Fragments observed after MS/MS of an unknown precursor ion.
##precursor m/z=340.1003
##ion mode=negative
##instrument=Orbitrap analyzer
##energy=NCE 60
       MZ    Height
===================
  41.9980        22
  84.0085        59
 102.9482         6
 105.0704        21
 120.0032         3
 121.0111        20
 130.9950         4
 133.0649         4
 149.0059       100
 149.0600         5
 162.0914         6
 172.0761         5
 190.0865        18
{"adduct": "[M-H]-", "neutral_mass": "341.1086", "precursor_ion": "C19H18NO3S-", "fragments": "149.0059 C8H5OS-; 121.0111 C7H5S-; 105.0704 C8H9-; 84.0085 C3H2NO2-; 41.9980 CNO-", "diagnostic_ions": "41.9980 = cyanate", "formula": "C19H19NO3S", "rdbe": "11", "groups": "amide, alcohol, benzene ring, furan, thiophene", "smiles": "Cc1ccc(C(=O)NCC(O)c2cc(-c3ccco3)cs2)c(C)c1"}
